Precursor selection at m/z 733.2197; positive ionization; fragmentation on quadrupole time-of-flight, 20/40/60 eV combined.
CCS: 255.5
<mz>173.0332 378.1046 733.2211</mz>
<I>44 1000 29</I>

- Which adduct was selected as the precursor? [2M+Na]+
- Best-fit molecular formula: C16H16F3N3O3
